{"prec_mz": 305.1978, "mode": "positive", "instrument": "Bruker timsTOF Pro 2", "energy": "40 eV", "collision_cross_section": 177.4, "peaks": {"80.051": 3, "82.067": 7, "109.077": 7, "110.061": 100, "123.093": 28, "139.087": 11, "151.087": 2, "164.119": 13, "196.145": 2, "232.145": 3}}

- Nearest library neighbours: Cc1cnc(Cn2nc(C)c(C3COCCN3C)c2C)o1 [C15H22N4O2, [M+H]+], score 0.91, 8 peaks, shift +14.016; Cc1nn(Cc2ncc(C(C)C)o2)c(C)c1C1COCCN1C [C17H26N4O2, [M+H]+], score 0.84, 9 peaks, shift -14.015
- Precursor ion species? [M+H]+
- Composition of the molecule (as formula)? C16H24N4O2
- Looking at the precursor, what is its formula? C16H25N4O2+
- Assign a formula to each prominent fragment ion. 164.119 C9H14N3+; 139.087 C7H11N2O+; 123.093 C7H11N2+; 110.061 C6H8NO+; 109.077 C6H9N2+; 82.067 C5H8N+; 80.051 C5H6N+
- Suggested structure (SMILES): CCc1cnc(Cn2nc(C)c(C3COCCN3C)c2C)o1
- Best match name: 3-{1-[(5-ethyl-1,3-oxazol-2-yl)methyl]-3,5-dimethyl-1H-pyrazol-4-yl}-4-methylmorpholine
